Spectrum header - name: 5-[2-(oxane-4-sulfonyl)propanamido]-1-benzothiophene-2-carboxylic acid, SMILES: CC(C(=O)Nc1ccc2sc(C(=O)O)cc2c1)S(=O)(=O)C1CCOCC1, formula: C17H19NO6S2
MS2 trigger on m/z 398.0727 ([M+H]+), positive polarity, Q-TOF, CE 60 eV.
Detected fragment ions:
104.050 15
106.066 17
117.058 11
122.019 20
128.063 31
148.022 64
149.030 40
150.037 52
161.006 8
161.043 24
166.009 15
173.031 12
176.017 24
178.008 19
186.038 11
191.017 24
192.013 18
193.020 100
204.025 9
205.032 37
Ion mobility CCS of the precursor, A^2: 196.9
